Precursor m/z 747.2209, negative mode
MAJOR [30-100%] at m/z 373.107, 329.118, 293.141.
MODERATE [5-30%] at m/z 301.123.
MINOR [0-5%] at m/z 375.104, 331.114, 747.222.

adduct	[2M-H]-
formula	C18H19ClN4O3
fragments	373.107 C18H18ClN4O3-, 329.118 C17H18ClN4O-, 293.141 C17H17N4O-
smiles	CC(C(=O)O)c1cccc(NC(=O)c2nc(N3CCCC3)ncc2Cl)c1
name	2-{3-[5-chloro-2-(pyrrolidin-1-yl)pyrimidine-4-amido]phenyl}propanoic acid
instrument	Bruker timsTOF Pro 2
collision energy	20/40/60 eV combined
ccs	253.0
